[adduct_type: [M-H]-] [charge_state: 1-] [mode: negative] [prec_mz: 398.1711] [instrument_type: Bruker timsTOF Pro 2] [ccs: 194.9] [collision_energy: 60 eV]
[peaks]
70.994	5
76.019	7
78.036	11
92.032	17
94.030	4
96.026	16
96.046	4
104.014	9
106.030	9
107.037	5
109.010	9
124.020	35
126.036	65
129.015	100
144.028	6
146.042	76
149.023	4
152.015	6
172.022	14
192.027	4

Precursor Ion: C19H23F3N3O3-
Formula: C19H24F3N3O3
Smiles: O(C)c1ccccc1N1CCC(CNC(=O)C2CCC(C(F)(F)F)NC2=O)C1
